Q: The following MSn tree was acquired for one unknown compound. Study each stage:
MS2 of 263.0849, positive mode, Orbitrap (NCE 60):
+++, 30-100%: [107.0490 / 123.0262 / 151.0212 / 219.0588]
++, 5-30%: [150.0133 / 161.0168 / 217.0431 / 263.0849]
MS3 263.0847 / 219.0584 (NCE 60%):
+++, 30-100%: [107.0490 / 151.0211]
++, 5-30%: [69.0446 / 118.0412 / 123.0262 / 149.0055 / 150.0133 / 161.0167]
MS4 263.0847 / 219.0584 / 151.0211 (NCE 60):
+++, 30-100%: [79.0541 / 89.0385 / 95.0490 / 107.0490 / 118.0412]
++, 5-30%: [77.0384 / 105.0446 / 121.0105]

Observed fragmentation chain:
C13H15N2O2S+, minus C2H4O gives C11H11N2OS+
ADDUCT	[M+H]+
FORMULA	C13H14N2O2S
SMILES	Oc1ccc(-c2csc(N3CCOCC3)n2)cc1
